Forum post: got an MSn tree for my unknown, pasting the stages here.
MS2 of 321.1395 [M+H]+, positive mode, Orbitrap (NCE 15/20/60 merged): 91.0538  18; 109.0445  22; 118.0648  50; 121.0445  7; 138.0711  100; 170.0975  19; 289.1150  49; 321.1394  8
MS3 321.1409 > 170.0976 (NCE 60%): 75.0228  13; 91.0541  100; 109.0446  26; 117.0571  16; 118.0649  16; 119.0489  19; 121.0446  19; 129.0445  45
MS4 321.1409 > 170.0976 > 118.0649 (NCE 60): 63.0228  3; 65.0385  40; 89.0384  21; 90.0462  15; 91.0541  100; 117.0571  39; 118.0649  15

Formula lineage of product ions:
C17H19F2N2O2+ -(C8H6FNO)-> C9H13FNO+ -(CH5FO)-> C8H8N+
{"formula": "C17H18F2N2O2", "smiles": "COC(CNC(=O)NCc1ccc(F)cc1)c1cccc(F)c1"}
